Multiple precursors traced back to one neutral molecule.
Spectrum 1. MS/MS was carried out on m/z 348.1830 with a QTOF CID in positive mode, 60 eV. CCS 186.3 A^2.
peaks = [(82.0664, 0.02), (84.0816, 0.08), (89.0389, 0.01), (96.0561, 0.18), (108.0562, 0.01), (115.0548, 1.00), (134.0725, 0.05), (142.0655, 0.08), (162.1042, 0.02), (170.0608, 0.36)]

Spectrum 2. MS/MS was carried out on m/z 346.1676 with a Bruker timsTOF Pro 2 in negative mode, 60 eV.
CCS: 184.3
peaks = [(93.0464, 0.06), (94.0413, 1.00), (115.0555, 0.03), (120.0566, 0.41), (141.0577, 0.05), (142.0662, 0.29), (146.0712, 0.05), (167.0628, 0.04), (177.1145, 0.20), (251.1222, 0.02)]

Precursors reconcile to 347.1757 from 348.1830 as [M+H]+; 347.1749 from 346.1676 as [M-H]-.
formula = C20H21N5O
fragments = from the [M-H]- precursor, 177.1145 C9H13N4-, 142.0662 C10H8N-, 120.0566 C6H6N3-, 94.0413 C4H4N3-, 93.0464 C5H5N2-
smiles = O=C(c1ccc(-c2ccccc2)[nH]1)N1CCC(Nc2cccnn2)CC1
